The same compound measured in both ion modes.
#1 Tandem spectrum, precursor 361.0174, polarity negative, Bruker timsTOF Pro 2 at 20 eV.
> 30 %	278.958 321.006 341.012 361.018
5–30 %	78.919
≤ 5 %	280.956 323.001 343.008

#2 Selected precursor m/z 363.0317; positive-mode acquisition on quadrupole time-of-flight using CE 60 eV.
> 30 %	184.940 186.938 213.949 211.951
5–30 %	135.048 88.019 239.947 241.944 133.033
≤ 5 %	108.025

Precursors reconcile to 362.0247 from 361.0174 as [M-H]-, 362.0244 from 363.0317 as [M+H]+.
1. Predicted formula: C14H14BrF3N2O
2. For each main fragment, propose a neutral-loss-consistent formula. from the [M+H]+ precursor, 239.947 C9H4BrFNO+, 211.951 C8H4BrFN+, 135.048 C8H6FN+, 133.033 C8H4FN+, 88.019 C3H3FNO+
3. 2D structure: CCCN(CC(F)F)C(=O)c1cc2c(F)cc(Br)cc2[nH]1
4. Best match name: 6-bromo-N-(2,2-difluoroethyl)-4-fluoro-N-propyl-1H-indole-2-carboxamide
